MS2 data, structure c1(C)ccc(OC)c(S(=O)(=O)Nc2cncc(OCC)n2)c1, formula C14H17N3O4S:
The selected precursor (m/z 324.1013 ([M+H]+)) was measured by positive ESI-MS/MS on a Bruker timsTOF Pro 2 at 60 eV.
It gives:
65.040; 4.0 | 77.039; 33.1 | 79.055; 6.9 | 83.049; 29.5 | 84.033; 53.9 | 91.055; 100.0 | 94.042; 4.1 | 96.056; 5.3 | 105.034; 4.3 | 111.027; 6.7 | 111.043; 23.7 | 124.051; 6.9
Ion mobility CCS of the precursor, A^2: 178.1
